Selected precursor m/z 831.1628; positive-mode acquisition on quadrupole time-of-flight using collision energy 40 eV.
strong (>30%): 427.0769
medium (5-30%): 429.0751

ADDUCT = [2M+Na]+
FORMULA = C19H20N2O4S2
